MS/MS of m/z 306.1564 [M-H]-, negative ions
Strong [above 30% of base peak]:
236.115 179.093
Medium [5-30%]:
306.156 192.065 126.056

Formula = C14H21N5O3
Smiles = CCCC(=O)NCC(=O)Nc1cnc(N2CCOCC2)nc1
Instrument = Orbitrap ID-X
Collision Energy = NCE 45
